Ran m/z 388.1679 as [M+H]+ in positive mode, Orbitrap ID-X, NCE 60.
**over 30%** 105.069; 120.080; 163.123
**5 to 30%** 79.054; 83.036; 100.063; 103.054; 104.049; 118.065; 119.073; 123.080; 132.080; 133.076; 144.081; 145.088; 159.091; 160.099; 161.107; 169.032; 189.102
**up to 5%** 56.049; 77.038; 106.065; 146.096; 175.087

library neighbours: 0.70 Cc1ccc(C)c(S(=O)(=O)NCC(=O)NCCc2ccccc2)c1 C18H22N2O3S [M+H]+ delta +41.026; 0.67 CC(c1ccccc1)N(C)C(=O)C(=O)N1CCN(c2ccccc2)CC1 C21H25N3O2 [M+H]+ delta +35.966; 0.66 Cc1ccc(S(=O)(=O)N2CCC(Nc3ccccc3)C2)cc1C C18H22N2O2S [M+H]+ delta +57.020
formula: C20H25N3O3S
groups: amide; aniline nitrogen; sulfonamide; benzene ring; piperazine
smiles: Cc1ccc(C)c(S(=O)(=O)NCC(=O)N2CCN(c3ccccc3)CC2)c1
